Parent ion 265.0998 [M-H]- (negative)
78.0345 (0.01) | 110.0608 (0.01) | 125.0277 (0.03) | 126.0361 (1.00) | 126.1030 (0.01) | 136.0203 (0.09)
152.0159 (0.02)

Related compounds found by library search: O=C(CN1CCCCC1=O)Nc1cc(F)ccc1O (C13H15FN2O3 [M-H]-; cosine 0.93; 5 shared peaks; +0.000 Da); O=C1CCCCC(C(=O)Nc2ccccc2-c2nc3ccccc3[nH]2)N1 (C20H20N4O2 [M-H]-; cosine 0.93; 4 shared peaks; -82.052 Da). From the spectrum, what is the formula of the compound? C13H15FN2O3. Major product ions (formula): 136.0203 C7H3FNO-; 126.0361 C6H5FNO-. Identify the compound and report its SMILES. CC1CC(=O)NC(C(=O)Nc2cccc(F)c2O)C1. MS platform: Bruker timsTOF Pro 2. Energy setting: 40 eV. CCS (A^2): 159.7.
